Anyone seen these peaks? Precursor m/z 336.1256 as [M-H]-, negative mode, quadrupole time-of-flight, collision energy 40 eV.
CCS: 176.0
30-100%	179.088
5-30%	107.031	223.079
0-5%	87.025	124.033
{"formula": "C17H20FNO5", "smiles": "OC(=O)C1COCCN1C(=O)c1ccc(F)c(COCC2CC2)c1"}
